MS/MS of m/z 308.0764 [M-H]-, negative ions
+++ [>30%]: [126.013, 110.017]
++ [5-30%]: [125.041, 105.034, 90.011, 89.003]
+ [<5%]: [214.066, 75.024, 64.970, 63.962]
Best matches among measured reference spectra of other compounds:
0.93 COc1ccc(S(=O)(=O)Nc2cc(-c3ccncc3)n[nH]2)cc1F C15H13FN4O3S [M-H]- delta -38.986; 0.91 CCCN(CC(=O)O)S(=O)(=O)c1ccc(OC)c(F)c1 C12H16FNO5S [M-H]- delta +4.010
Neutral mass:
309.0835
MolecularFormula:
C15H16FNO3S
Structural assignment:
O(C)c1cc(S(=O)(=O)NC(C)c2ccccc2)ccc1F
Which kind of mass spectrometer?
Bruker timsTOF Pro 2
Which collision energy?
60 eV
Collision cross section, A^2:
167.7
